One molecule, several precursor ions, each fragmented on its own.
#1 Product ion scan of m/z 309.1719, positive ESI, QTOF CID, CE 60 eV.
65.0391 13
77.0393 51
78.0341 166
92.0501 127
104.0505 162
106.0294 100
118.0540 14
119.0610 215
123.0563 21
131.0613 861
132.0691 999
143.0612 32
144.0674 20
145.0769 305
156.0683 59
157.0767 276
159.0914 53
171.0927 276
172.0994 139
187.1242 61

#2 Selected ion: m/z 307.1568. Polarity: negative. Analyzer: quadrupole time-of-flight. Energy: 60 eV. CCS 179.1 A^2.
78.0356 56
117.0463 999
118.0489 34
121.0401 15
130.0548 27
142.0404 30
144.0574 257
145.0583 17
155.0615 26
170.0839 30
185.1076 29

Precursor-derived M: 308.1646 from 309.1719 as [M+H]+; 308.1641 from 307.1568 as [M-H]-.
Q: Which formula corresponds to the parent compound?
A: C18H20N4O
Q: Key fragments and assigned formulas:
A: from the [M+H]+ precursor, 171.0927 C11H11N2+, 157.0767 C10H9N2+, 145.0769 C9H9N2+, 132.0691 C8H8N2+, 131.0613 C8H7N2+
Q: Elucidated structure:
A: CCC(C)C(NC(=O)c1ccncc1)c1nc2ccccc2[nH]1
